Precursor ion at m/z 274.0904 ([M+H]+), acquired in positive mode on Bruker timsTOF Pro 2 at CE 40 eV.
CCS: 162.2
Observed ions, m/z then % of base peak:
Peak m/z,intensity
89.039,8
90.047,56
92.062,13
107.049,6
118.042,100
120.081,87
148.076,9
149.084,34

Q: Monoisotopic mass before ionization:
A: 273.0823
Q: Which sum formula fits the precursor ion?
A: C15H16NO2S+
Q: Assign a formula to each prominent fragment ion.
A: 120.081 C8H10N+; 118.042 C8H6O+; 90.047 C7H6+
Q: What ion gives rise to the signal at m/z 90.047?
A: C7H6+
Q: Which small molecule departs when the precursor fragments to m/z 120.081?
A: C7H6O2S
Q: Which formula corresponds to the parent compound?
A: C15H15NO2S
Q: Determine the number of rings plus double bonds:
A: 9
Q: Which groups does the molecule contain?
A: amide; phenol; thioether; benzene ring
Q: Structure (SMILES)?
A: CNC(=O)c1ccc(CSc2ccccc2O)cc1
